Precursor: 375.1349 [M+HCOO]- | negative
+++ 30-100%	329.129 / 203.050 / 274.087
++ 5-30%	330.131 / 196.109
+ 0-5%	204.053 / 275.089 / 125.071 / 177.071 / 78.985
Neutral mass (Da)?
330.1362
Candidate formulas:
C13H22N4O4S (+1.6 ppm), C15H23ClF4O (-2.0 ppm), C13H22F4N2OS (-6.7 ppm), C8H20F2N8O2S (-9.4 ppm); 58 CHNOPSFCl formulas within 10 ppm
Neutral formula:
C13H22N4O4S
Detected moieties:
sulfonamide, urea, piperidine
Identify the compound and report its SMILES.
CCc1noc(C)c1NC(=O)NC1CCCN(S(C)(=O)=O)C1
Identify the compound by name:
3-(3-ethyl-5-methyl-1,2-oxazol-4-yl)-1-(1-methanesulfonylpiperidin-3-yl)urea
MS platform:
Bruker timsTOF Pro 2
Collision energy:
20 eV
CCS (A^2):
196.5
